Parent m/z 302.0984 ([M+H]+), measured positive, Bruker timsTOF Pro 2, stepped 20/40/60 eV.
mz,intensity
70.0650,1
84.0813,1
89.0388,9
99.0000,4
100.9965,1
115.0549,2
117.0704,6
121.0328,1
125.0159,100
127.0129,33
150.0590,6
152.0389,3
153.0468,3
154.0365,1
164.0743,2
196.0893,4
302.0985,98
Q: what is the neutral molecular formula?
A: C14H20ClNO2S
Q: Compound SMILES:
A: CC1CS(=O)(=O)CCN1CCCc1ccc(Cl)cc1
